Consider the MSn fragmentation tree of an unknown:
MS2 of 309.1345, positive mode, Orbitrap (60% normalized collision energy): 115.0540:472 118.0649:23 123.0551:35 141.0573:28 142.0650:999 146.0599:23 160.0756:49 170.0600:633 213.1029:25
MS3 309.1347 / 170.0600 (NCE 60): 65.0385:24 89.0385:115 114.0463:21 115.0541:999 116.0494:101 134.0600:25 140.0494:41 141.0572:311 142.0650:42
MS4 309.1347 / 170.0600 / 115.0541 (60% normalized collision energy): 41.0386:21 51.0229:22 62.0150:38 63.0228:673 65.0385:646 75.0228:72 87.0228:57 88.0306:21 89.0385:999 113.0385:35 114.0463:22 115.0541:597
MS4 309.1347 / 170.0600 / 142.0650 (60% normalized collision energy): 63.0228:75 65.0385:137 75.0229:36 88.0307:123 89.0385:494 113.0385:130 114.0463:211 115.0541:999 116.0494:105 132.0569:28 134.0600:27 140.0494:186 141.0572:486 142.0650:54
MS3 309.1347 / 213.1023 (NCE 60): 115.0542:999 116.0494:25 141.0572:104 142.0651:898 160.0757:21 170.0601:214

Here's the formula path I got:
C17H17N4O2+, minus C6H9N3O gives C11H8NO+, minus C2HNO gives C9H7+
C17H17N4O2+, minus C6H9N3O gives C11H8NO+, minus CO gives C10H8N+
C17H17N4O2+, minus C4H4N2O gives C13H13N2O+
{"adduct": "[M+H]+", "formula": "C17H16N4O2", "smiles": "O=C(NCCn1ncccc1=O)c1ccc(-n2cccc2)cc1"}
